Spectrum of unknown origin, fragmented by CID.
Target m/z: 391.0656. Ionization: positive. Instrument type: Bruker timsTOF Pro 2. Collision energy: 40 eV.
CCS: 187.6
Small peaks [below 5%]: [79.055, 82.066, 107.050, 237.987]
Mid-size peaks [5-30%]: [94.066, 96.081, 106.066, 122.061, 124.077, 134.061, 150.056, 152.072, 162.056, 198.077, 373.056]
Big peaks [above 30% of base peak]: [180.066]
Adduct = [M+H]+
Neutral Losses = H2O (water) to 373.056
Formula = C18H19BrN2O3
Smiles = O1CCC(c2nc(C(=O)Nc3cc4c(cc3Br)CCC4)co2)CC1
Name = N-(6-bromo-2,3-dihydro-1H-inden-5-yl)-2-(oxan-4-yl)-1,3-oxazole-4-carboxamide
